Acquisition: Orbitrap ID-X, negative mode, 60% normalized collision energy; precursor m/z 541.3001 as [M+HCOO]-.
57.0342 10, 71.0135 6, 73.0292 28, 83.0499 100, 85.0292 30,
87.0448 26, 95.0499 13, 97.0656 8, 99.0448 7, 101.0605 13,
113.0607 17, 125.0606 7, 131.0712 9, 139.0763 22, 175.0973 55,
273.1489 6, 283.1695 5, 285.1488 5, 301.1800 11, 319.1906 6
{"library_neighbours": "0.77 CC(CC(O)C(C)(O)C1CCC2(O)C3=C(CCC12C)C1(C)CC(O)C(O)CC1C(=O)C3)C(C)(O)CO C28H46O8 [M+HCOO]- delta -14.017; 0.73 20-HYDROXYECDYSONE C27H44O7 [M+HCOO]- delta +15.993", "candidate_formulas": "C25H43F3O6 (+1.5 ppm), C32H37FN4 (+3.4 ppm), C27H44O8 (-3.5 ppm), C24H41FN6O2S (+4.7 ppm); 60 CHNOPSFCl formulas within 5 ppm", "formula": "C27H44O8", "fragments": "175.0973 C8H15O4-; 87.0448 C4H7O2-; 85.0292 C4H5O2-; 83.0499 C5H7O-; 73.0292 C3H5O2-"}
